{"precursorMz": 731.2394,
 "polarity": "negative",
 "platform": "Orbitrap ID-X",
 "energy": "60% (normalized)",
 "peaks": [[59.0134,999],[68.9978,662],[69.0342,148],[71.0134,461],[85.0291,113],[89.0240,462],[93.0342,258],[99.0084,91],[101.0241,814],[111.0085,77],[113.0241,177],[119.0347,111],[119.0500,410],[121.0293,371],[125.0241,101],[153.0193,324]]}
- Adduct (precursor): [M+HCOO]-
- Monoisotopic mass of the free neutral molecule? 686.2422
- Precursor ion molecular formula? C32H43O19-
- Note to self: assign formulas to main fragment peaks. 101.0241 C4H5O3-, 89.0240 C3H5O3-, 71.0134 C3H3O2-, 68.9978 C3HO2-, 59.0134 C2H3O2-
- Which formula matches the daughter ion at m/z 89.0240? C3H5O3-
- Mass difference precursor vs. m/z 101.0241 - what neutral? C28H38O16
- Peaks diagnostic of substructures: 113.0241 = hexuronic-acid or hexose ring fragment; 59.0134 = acetate or sugar cross-ring ion
- Write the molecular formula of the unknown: C31H42O17
- Calc. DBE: 11
- Which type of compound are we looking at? Saccharolipids
- Where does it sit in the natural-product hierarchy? Terpenoids > Monoterpenoids
- Contained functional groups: ester, phenol, alcohol, methoxy, glycoside, benzene ring
- Best-matching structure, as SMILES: C1(=CC)C(OC2OC(CO)C(O)C(O)C2O)OC=C(C(=O)OC)C1CC(=O)OCC1OC(OCCc2ccc(O)cc2)C(O)C(O)C1O
- Compound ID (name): Nuezhenide
